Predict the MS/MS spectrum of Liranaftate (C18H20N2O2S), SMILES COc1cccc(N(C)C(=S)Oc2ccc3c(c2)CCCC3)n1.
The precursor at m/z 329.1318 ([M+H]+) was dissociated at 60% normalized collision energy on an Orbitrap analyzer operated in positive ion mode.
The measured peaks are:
HIGH [30-100%]: [91.0540 [C7H7+] / 126.0549]
MID [5-30%]: [93.0207 [C5H3NO+] / 108.0443 [C6H6NO+] / 116.0620 [C9H8+] / 129.0698 [C10H9+] / 131.0856 [C10H11+] / 149.0962 [C10H13O+] / 159.0919 / 160.1122]
LOW [0-5%]: [53.0385 [C4H5+] / 80.0493 [C5H6N+] / 103.0541 [C8H7+] / 115.0542 [C9H7+] / 118.0650 / 181.0434 [C8H9N2OS+]]
